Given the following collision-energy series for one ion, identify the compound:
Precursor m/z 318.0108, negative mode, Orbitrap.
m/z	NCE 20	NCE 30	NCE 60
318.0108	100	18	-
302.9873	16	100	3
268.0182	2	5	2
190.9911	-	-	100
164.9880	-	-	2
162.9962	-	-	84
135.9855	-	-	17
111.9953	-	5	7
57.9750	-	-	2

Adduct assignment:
[M-H]-
Can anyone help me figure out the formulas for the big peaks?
302.9873 C13H6ClN3O2S-
Provide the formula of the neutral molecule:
C14H10ClN3O2S
Translate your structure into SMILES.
n1c(NC(=O)c2cccnc2Cl)sc2cc(OC)ccc12
Best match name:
2-chloro-N-(6-methoxy-1,3-benzothiazol-2-yl)nicotinamide
